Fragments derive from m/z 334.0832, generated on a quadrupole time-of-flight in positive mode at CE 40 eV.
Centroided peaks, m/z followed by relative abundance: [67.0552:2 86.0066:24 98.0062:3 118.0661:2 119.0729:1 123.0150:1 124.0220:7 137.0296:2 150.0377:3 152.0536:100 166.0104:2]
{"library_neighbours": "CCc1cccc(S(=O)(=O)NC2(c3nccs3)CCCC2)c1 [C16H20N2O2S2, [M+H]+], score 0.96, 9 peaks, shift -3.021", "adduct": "[M+H]+", "formula": "C16H13F2N3OS", "groups": "amide; nitrile; benzene ring; thiazole; aryl fluoride", "name": "4-cyano-2,6-difluoro-N-[1-(1,3-thiazol-2-yl)cyclopentyl]benzamide", "smiles": "C1CCC(NC(=O)c2c(F)cc(C#N)cc2F)(c2nccs2)C1"}
